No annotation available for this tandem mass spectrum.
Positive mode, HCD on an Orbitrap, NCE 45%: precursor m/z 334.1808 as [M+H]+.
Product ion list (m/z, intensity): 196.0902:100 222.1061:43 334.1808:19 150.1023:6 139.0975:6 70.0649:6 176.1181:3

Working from [M+H]+: M = 334.1808 - 1.0073 = 333.1735 Da.
Candidates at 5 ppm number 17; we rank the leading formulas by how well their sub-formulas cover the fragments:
C15H23N7S -0.1 ppm, 100%
C13H25FN5O2P +1.6 ppm, 100%
C12H24FN7OS -3.6 ppm, 100%
C14H25ClFN5O +1.1 ppm, 98%
C16H25F2NO4 -4.9 ppm, 90%
Rather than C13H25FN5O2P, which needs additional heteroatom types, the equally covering C15H23N7S is selected (-0.1 ppm, RDBE 8).
Peak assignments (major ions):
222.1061 C11H16N3S+, loss of C4H8N4
196.0902 C9H14N3S+, loss of C6H10N4
150.1023 C8H12N3+, loss of C7H12N4S
139.0975 C6H11N4+, loss of C9H13N3S
70.0649 C4H8N+, loss of C11H16N6S
Parts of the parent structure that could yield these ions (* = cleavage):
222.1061 *CCN(CC*)c1cc(CC)nc(SC)n1
The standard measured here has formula C15H23N7S and structure CCc1cc(N2CCN(CCn3nccn3)CC2)nc(SC)n1.
